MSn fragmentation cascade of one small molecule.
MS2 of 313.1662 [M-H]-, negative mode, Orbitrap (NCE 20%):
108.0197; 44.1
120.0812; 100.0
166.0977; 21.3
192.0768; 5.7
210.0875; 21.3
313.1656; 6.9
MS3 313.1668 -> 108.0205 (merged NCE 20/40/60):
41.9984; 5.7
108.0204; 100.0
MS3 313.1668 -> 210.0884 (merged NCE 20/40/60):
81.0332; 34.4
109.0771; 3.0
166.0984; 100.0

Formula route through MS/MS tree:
C17H21N4O2- -(C13H19NO)-> C4H2N3O-
Question: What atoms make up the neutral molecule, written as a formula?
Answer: C17H22N4O2
Question: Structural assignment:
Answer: Cc1ccc(NC(=O)Nc2cnn(C3CCOCC3)c2)cc1C
